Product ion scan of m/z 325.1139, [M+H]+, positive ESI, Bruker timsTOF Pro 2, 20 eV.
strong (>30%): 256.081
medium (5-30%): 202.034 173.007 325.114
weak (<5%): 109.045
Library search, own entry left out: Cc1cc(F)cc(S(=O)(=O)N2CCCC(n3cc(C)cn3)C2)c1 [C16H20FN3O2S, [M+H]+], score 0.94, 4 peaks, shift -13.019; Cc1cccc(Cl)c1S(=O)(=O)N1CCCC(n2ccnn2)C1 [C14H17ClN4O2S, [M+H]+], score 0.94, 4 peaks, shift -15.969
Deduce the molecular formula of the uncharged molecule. C14H17FN4O2S
Assign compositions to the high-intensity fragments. 256.081 C12H15FNO2S+; 202.034 C8H9FNO2S+; 173.007 C7H6FO2S+
Give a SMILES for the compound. O=S(=O)(c1ccc(F)c(C)c1)N1CCCC(n2ccnn2)C1
